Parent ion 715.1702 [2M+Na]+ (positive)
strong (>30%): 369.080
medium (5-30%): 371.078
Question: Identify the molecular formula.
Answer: C16H15FN4O2S
Question: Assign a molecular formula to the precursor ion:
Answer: C32H30F2N8NaO4S2+
Question: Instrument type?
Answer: Bruker timsTOF Pro 2
Question: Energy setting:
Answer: 20 eV
Question: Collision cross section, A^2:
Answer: 263.4
